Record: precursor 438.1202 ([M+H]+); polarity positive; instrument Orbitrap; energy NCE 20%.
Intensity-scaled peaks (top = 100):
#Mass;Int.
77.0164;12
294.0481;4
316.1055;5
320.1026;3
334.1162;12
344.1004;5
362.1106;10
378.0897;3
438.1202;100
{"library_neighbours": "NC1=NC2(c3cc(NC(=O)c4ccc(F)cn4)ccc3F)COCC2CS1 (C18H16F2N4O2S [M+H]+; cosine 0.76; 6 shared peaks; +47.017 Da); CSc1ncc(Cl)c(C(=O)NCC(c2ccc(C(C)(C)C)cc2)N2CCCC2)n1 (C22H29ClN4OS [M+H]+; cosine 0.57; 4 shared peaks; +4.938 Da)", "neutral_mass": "437.1133", "formula": "C19H18F3N5O2S", "precursor_ion": "C19H19F3N5O2S+", "fragments": "378.0897 C18H15F3N3OS+, 362.1106 C18H15F3N3O2+, 344.1004 C18H13F3N3O+, 334.1162 C17H15F3N3O+, 316.1055 C17H13F3N3+, 77.0164 CH5N2S+", "name": "Elenbecestat", "smiles": "CC1OCC2(c3cc(NC(=O)c4cnc(C(F)F)cn4)ccc3F)N=C(N)SCC12"}
